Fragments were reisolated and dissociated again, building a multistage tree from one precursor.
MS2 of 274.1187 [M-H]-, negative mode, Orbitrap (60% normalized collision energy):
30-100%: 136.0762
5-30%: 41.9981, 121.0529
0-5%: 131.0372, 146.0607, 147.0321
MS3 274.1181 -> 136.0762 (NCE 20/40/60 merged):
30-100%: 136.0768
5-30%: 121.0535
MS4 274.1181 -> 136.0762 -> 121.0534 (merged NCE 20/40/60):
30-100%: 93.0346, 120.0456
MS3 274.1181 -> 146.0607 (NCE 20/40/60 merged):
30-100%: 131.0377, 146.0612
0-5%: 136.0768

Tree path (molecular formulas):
C14H16N3O3- -(C6H6N2O2)-> C8H10NO- -(CH3)-> C7H7NO-
C14H16N3O3- -(C5H8N2O2)-> C9H8NO-
Best-fit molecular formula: C14H17N3O3
Translate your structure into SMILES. CCc1ccc(O)c(NC(=O)CCc2nc(C)no2)c1
